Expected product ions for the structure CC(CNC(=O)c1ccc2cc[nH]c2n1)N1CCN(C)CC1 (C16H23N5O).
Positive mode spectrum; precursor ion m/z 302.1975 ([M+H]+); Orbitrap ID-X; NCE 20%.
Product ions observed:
High, > 30 %:
202.097 302.198
Mid, 5–30 %:
163.050
